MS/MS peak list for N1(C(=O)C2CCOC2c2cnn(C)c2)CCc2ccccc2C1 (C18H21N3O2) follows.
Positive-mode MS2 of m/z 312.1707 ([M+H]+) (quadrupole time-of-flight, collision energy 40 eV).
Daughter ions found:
95.0608, 5; 105.0701, 4; 115.0545, 12; 117.0703, 24; 132.0811, 8; 140.0498, 2; 142.0654, 100; 160.0761, 56; 312.1709, 2
CCS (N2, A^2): 179.7
